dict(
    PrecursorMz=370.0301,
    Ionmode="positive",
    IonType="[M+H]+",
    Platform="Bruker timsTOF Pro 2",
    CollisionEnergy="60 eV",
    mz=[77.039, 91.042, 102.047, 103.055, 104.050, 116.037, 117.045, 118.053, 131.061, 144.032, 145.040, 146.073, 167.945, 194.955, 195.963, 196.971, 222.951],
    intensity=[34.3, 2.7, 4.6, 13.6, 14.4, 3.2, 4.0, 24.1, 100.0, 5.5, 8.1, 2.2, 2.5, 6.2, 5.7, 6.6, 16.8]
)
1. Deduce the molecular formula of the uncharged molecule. C16H12BrN5O
2. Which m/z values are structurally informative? 77.039 = phenyl
3. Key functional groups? amide; benzene ring; pyridine; pyrazole; aryl bromide
4. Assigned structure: O=C(NCc1ccc2c[nH]nc2c1)c1c[nH]c2ncc(Br)cc12
5. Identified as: 5-bromo-N-[(2H-indazol-6-yl)methyl]-1H-pyrrolo[2,3-b]pyridine-3-carboxamide
